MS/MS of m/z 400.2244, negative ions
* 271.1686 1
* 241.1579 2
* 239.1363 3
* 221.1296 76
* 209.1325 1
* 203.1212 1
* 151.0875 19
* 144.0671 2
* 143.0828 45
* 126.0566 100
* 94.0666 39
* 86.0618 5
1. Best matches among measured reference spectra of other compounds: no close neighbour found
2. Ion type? [M-H]-
3. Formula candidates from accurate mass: C22H31N3O4 (+0.5 ppm), C15H37ClN5O3P (-1.4 ppm), C20H36FN3S2 (-4.5 ppm), C22H32ClN5 (-7.3 ppm), C17H37ClFN3O2S (+9.4 ppm); 58 CHNOPSFCl formulas within 10 ppm
4. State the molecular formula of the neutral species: C22H31N3O4
5. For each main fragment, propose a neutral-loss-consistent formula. 221.1296 C12H17N2O2-, 151.0875 C8H11N2O-, 143.0828 C6H11N2O2-, 126.0566 C6H8NO2-, 94.0666 C6H8N-, 86.0618 C4H8NO-
6. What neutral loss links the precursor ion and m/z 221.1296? C10H13NO2
7. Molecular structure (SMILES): COC1(CO)CCN(C(=O)C(Cc2c[nH]c3ccccc23)NC(=O)C(C)C)CC1
8. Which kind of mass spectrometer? Bruker timsTOF Pro 2
9. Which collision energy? 40 eV
10. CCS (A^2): 198.0
